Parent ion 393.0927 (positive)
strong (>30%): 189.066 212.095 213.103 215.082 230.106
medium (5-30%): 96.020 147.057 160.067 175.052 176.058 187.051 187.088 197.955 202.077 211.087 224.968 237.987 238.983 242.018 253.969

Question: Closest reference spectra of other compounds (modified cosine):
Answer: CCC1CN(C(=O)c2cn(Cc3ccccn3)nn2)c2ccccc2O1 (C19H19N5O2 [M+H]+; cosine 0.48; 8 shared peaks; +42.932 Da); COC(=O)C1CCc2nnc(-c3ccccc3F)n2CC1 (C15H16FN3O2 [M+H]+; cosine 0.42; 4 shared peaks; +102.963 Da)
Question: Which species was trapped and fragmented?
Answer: [M+H]+
Question: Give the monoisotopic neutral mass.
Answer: 392.0848
Question: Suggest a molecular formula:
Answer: C17H21BrN4O2
Question: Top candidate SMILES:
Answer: CC1(C)CN(C(=O)c2cn(C(C)(C)C)nn2)c2ccc(Br)cc2O1
Question: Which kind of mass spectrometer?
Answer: Bruker timsTOF Pro 2
Question: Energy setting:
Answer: 40 eV
Question: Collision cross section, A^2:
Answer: 183.4
